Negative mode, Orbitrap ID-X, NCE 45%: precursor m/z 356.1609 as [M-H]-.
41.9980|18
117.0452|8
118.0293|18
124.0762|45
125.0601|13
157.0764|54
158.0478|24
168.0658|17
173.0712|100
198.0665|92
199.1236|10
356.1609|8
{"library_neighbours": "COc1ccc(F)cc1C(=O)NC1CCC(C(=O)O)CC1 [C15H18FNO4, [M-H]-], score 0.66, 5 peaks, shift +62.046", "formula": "C19H23N3O4", "fragments": "198.0665 C11H8N3O-; 173.0712 C10H9N2O-; 168.0658 C8H10NO3-; 158.0478 C9H6N2O-; 157.0764 C10H9N2-; 125.0601 C7H9O2-; 124.0762 C7H10NO-; 41.9980 CNO-", "diagnostic_ions": "41.9980 = cyanate", "smiles": "N(C(=O)c1cn(C)nc1-c1ccccc1OC)C1CCC(C(=O)O)CC1", "name": "4-[3-(2-methoxyphenyl)-1-methyl-1H-pyrazole-4-amido]cyclohexane-1-carboxylic acid"}
